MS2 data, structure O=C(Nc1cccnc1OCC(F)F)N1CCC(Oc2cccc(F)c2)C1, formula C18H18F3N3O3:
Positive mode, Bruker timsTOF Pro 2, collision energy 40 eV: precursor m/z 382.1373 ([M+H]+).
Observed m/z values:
70.066|29 <C4H8N+>
96.045|6 <C5H6NO+>
109.045|45 <C7H6F+>
119.024|8 <C6H3N2O+>
125.040|35 <C7H6FO+>
135.061|4 <C9H8F+>
136.027|26 <C6H4N2O2+>
137.040|95 <C8H6FO+>
137.077|6
163.056|5 <C10H8FO+>
165.071|35 <C10H10FO+>
179.051|5
180.046|43 <C9H7FNO2+>
181.043|17
182.098|14 <C10H13FNO+>
191.051|18 <C11H8FO2+>
201.047|100 <C8H7F2N2O2+>
208.077|5 <C11H11FNO2+>
